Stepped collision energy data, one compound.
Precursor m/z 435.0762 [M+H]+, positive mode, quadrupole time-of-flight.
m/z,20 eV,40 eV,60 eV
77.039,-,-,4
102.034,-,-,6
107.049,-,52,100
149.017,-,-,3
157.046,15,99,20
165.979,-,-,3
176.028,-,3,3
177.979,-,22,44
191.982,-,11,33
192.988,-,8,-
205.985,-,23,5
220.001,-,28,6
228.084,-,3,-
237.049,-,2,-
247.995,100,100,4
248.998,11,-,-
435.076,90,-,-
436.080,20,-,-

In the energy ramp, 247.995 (C10H6N3OS2+) starts as the base peak and 107.049 (C7H7O+) ends as it.
Dominant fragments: 247.995 C10H6N3OS2+, 107.049 C7H7O+
Elemental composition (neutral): C19H16F2N4O2S2
SMILES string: CN(Cc1ccc(OC(F)F)cc1)C(=O)CSc1nnc2sc3ccccc3n12
